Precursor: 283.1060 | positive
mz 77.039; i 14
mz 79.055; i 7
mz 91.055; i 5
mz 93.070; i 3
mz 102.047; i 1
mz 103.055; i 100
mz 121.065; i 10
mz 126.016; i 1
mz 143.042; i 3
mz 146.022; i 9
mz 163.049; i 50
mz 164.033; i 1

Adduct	[M+H]+
Candidate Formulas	C11H14F4N2O2 (-1.5 ppm), C14H13F3N2O (+2.6 ppm), C11H15ClN6O (-3.1 ppm), C12H18F3O2P (-3.3 ppm), C12H10N8O (+3.4 ppm); 33 CHNOPSFCl formulas within 10 ppm
Formula	C14H13F3N2O
Fragments	163.049 C6H6F3N2+; 146.022 C6H3F3N+; 121.065 C8H9O+; 91.055 C7H7+
Smiles	OCC(Nc1ccc(C(F)(F)F)cn1)c1ccccc1
Instrument	Bruker timsTOF Pro 2
Collision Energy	40 eV
